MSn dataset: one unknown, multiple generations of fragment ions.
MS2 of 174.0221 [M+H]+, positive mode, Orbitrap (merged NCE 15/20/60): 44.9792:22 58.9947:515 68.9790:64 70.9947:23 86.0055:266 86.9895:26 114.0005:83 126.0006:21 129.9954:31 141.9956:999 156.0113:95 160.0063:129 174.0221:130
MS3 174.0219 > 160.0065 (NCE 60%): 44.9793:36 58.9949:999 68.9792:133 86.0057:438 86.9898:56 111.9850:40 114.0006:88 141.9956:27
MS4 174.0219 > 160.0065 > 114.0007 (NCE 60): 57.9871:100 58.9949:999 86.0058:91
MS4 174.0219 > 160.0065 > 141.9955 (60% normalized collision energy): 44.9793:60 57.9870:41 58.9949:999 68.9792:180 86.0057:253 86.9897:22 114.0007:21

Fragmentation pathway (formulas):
C6H8NO3S+ -(CH2)-> C5H6NO3S+ -(CH2O2)-> C4H4NOS+
C6H8NO3S+ -(CH2)-> C5H6NO3S+ -(H2O)-> C5H4NO2S+
Q: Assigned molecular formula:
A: C6H7NO3S
Q: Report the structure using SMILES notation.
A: n1csc(C(=O)O)c1COC
